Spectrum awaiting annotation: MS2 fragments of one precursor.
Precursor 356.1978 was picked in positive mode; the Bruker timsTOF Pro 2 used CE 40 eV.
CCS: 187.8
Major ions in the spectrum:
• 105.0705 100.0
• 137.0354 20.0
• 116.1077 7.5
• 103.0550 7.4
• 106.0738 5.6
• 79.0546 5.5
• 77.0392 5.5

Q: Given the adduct [M+H]+, what is the neutral mass? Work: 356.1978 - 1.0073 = 355.1905 Da.
Within 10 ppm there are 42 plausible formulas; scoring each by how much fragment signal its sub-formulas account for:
C17H26FN3O4 -0.6 ppm, 96%
C20H25N3O3 +2.6 ppm, 96%
C14H26N7O2P +5.5 ppm, 96%
C17H29N3O3S -6.9 ppm, 96%
C13H22FN9O2 +7.0 ppm, 96%
Fragment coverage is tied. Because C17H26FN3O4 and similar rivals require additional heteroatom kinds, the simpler C20H25N3O3 is chosen (+2.6 ppm; RDBE 10).
Which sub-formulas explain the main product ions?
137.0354 C6H5N2O2+, loss of C14H21NO
116.1077 C6H14NO+, loss of C14H12N2O2
105.0705 C8H9+, loss of C12H17N3O3
103.0550 C8H7+, loss of C12H19N3O3
79.0546 C6H7+, loss of C14H19N3O3
77.0392 C6H5+, loss of C14H21N3O3; phenyl
Which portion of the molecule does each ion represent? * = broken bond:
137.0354 *Oc1ccc(NC(*)=O)cn1
116.1077 *N1CCCC(CO)C1
105.0705 *CCc1ccccc1
103.0550 *CCc1ccccc1
Identified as 3-(hydroxymethyl)-N-[6-(2-phenylethoxy)pyridin-3-yl]piperidine-1-carboxamide (C20H25N3O3); SMILES: O=C(Nc1ccc(OCCc2ccccc2)nc1)N1CCCC(CO)C1
